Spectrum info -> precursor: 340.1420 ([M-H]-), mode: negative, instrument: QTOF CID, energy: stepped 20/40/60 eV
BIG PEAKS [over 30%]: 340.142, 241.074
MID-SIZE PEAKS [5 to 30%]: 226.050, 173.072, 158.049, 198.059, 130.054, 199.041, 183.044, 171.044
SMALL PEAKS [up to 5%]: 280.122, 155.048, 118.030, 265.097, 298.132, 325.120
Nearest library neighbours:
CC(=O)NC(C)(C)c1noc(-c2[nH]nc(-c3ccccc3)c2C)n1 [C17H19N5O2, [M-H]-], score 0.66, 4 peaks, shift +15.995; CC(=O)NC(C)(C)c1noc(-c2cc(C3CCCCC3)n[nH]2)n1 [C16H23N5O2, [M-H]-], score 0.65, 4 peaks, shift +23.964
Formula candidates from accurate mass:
C17H19N5O3 (+1.4 ppm), C12H19F4N5O2 (+5.2 ppm), C10H24FN7OS2 (+7.3 ppm); 45 CHNOPSFCl formulas within 10 ppm
What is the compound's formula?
C17H19N5O3
Contained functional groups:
amide, methoxy, benzene ring, pyrazole
Which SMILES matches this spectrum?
COc1cccc(-c2cc(-c3nc(C(C)(C)NC(C)=O)no3)[nH]n2)c1
What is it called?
N-(2-{5-[3-(3-methoxyphenyl)-1H-pyrazol-5-yl]-1,2,4-oxadiazol-3-yl}propan-2-yl)acetamide
